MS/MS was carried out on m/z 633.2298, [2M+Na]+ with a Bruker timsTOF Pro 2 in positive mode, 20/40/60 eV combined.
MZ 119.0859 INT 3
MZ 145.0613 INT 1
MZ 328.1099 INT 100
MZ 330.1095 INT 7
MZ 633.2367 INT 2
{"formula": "C15H19N3O2S", "smiles": "Cc1cc(C)cc(CS(=O)(=O)Cc2nc(C3CC3)n[nH]2)c1"}
